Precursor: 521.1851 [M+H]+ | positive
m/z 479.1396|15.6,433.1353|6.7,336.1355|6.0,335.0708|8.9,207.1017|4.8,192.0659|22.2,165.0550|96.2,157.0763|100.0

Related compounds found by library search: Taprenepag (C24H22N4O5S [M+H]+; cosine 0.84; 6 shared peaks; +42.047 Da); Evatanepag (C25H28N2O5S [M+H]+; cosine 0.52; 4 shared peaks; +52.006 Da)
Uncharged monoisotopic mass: 520.1780
What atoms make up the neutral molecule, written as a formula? C27H28N4O5S
Key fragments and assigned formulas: 479.1396 C24H23N4O5S+; 336.1355 C19H18N3O3+; 207.1017 C12H15O3+; 165.0550 C9H9O3+; 157.0763 C10H9N2+
Does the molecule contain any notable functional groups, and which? ester; sulfonamide; benzene ring; pyridine; pyrazole
Please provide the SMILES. CC(C)OC(=O)COc1cccc(CN(Cc2ccc(-n3cccn3)cc2)S(=O)(=O)c2cccnc2)c1
Identity: Taprenepag isopropyl
Instrument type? Orbitrap ID-X
Energy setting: NCE 30%
